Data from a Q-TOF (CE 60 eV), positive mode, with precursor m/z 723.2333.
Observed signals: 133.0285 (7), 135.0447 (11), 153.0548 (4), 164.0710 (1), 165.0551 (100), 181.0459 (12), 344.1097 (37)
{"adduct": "[2M+H]+", "neutral_mass": "361.1126", "formula": "C19H17F2NO4", "precursor_ion": "C38H35F4N2O8+", "smiles": "COc1ccc(CNC(=O)C2CC2c2ccc(F)c(F)c2)cc1C(=O)O", "name": "5-({[2-(3,4-difluorophenyl)cyclopropyl]formamido}methyl)-2-methoxybenzoic acid"}
